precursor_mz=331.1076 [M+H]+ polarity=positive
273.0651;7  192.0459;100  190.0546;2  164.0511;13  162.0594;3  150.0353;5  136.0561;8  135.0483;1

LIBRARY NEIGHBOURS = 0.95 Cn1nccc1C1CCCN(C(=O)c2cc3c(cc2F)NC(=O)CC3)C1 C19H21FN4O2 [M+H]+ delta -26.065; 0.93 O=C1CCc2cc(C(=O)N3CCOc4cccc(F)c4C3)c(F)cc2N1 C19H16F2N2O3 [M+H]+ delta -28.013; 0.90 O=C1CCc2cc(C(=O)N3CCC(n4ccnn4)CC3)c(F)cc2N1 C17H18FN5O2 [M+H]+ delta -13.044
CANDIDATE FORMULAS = C15H14F4N2O2 (+3.6 ppm), C8H17F2N6O4P (-4.2 ppm), C14H19ClN2O5 (+6.3 ppm), C12H15FN4O6 (+8.4 ppm), C15H20FO5P (-8.8 ppm); 78 CHNOPSFCl formulas within 10 ppm
FORMULA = C15H14F4N2O2
GROUPS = amide, lactam, benzene ring, trifluoromethyl, aryl fluoride
SMILES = C=CCN(CC(F)(F)F)C(=O)c1cc2c(cc1F)NC(=O)CC2
INSTRUMENT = Bruker timsTOF Pro 2
COLLISION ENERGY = 40 eV
